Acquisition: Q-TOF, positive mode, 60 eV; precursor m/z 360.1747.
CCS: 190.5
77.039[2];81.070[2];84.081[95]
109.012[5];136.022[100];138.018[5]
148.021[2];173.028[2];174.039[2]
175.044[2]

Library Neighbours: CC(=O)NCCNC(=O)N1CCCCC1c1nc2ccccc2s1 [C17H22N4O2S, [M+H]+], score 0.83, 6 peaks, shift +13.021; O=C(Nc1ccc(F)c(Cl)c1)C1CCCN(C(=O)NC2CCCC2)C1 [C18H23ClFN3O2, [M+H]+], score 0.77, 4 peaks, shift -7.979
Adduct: [M+H]+
Candidate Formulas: C16H26FN3O3S (-1.3 ppm), C19H25N3O2S (+1.9 ppm), C13H27F2N3O4S (-4.5 ppm); 65 CHNOPSFCl formulas within 10 ppm
Formula: C19H25N3O2S
Fragments: 136.022 C7H6NS+; 84.081 C5H10N+
Name: 2-(1,3-benzothiazol-2-yl)-N-(4-hydroxycyclohexyl)piperidine-1-carboxamide
Smiles: O=C(NC1CCC(O)CC1)N1CCCCC1c1nc2ccccc2s1
